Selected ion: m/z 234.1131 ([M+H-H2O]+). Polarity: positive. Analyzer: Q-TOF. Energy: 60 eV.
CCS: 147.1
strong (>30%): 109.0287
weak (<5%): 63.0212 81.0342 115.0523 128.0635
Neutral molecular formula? C13H17NO4. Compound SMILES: Cc1ccoc1C(=O)N(CC(C)C(=O)O)C1CC1.
